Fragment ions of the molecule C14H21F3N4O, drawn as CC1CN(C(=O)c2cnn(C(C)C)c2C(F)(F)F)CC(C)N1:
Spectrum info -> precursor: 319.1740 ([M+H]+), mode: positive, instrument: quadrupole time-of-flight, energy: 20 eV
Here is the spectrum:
- 163.0119 = 14 C5H2F3N2O+
- 205.0588 = 94 C8H8F3N2O+
- 262.1175 = 17 C11H15F3N3O+
- 299.1684 = 38 C14H21F2N4O+
- 302.1485 = 5 C14H19F3N3O+
- 319.1745 = 100 C14H22F3N4O+
